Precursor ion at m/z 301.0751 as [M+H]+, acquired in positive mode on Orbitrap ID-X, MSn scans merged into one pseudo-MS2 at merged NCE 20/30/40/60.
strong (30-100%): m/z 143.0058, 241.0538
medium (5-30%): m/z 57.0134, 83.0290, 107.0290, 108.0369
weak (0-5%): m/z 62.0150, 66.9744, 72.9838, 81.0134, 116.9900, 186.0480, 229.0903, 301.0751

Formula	C13H14ClFN2O3
Fragments	241.0538 C11H11ClFN2O+; 143.0058 C7H5ClF+; 108.0369 C7H5F+; 107.0290 C7H4F+
Rdbe	7
Smiles	O=C(O)CC1C(=O)NCCN1Cc1c(F)cccc1Cl
